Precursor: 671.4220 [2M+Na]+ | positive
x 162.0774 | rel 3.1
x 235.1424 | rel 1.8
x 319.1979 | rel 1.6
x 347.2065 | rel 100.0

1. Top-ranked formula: C16H28N4O3
2. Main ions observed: 347.2065 C16H28N4NaO3+
3. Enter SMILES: C1CC(n2cc(C(=O)NC(CCOC)C(C)(C)C)nn2)CCO1
4. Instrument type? Bruker timsTOF Pro 2
5. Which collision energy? 60 eV
6. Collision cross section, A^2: 272.5
